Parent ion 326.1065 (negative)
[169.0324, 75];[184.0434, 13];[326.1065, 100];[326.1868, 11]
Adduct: [M-H]-
Candidate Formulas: C15H21NO5S (-0.8 ppm), C16H22FNOS2 (+3.3 ppm), C12H22FNO6S (-4.3 ppm), C16H17N5OS (-4.9 ppm); 22 CHNOPSFCl formulas within 5 ppm
Formula: C15H21NO5S
Fragments: 184.0434 C8H10NO2S-; 169.0324 C8H9O2S-
Smiles: CCc1ccccc1S(=O)(=O)NC(CC1CCOC1)C(=O)O
Instrument: Orbitrap ID-X
Collision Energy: NCE 20%
